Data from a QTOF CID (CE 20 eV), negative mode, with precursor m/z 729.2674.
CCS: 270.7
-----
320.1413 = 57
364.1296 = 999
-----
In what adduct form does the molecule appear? [2M-H]-. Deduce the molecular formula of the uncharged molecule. C20H19N3O4. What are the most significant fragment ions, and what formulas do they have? 364.1296 C20H18N3O4-, 320.1413 C19H18N3O2-. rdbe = 13. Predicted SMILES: COC(=O)c1ccc(C=Cc2cc(C(=O)O)c3cnn(C(C)C)c3n2)cc1.
